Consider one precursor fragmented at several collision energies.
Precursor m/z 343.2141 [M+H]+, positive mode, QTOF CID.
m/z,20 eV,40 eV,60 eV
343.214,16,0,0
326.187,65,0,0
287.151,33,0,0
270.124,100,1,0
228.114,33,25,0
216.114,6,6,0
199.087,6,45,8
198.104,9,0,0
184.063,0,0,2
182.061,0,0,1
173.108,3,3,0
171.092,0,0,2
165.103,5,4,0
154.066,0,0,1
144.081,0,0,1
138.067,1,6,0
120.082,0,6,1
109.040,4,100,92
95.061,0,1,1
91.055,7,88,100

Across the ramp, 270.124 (C15H16N3O2+) is the base peak at the low end and 91.055 (C7H7+) at the high end.
1. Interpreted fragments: 326.187 C19H24N3O2+; 287.151 C15H19N4O2+; 270.124 C15H16N3O2+; 228.114 C13H14N3O+; 199.087 C12H11N2O+; 109.040 C5H5N2O+; 91.055 C7H7+
2. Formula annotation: C19H26N4O2
3. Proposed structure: Cc1cc(C(=O)N(CCC(N)=O)Cc2ccccc2)nn1C(C)(C)C
4. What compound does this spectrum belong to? 3-[N-benzyl-1-(1-tert-butyl-5-methyl-1H-pyrazol-3-yl)formamido]propanamide
